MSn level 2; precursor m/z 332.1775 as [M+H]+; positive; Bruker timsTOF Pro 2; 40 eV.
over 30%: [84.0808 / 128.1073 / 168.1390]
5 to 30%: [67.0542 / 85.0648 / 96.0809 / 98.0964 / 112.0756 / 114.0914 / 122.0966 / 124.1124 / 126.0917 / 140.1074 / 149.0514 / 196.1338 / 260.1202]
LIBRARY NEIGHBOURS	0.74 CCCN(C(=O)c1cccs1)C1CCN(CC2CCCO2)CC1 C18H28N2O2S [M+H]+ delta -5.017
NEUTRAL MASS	331.1696
CANDIDATE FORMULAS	C12H28Cl2FN5 (-1.1 ppm), C15H23F2N3O3 (-1.6 ppm), C18H22FN3O2 (+1.9 ppm), C11H19F2N9O (+6.5 ppm), C16H21F4N3 (+9.2 ppm); 37 CHNOPSFCl formulas within 10 ppm
FORMULA	C18H22FN3O2
RDBE	9
NAME	3-[3-(3-fluorophenyl)-1,2,4-oxadiazol-5-yl]-1-[(oxolan-2-yl)methyl]piperidine
SMILES	Fc1cccc(-c2noc(C3CCCN(CC4CCCO4)C3)n2)c1
